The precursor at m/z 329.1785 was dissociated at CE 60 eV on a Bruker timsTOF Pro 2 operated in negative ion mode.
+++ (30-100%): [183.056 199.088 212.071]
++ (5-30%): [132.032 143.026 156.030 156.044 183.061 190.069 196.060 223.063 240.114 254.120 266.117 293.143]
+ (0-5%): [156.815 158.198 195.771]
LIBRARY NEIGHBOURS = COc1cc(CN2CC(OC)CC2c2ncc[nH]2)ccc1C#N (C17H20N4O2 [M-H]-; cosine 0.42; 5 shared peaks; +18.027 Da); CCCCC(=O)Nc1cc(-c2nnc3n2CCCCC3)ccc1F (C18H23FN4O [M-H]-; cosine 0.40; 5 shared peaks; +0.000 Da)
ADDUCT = [M-H]-
NEUTRAL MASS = 330.1856
FORMULA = C18H23FN4O
FRAGMENTS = 293.143 C17H17N4O-; 266.117 C15H14N4O-; 223.063 C12H7N4O-; 212.071 C11H8N4O-; 156.044 C10H6NO-
SMILES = CC(C)CC(=O)Nc1cc(-c2nnc3n2CCCCC3)ccc1F
